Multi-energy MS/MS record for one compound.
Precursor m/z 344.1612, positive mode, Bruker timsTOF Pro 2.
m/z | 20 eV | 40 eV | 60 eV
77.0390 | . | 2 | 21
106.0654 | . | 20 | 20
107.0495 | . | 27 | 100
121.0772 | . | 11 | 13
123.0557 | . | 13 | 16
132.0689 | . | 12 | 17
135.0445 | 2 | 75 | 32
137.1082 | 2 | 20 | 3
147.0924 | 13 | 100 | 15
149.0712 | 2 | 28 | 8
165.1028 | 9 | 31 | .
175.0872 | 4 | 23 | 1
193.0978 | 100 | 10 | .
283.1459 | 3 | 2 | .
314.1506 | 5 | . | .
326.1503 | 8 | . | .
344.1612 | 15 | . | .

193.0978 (C10H13N2O2+) dominates at low energy and 107.0495 (C7H7O+) at high energy.
Adduct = [M+H]+
Formula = C18H21N3O4
Smiles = Cn1cc(C(=O)NCc2ccc(C(=O)O)cc2)c(C2CCOCC2)n1
Name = 4-({[1-methyl-3-(oxan-4-yl)-1H-pyrazol-4-yl]formamido}methyl)benzoic acid
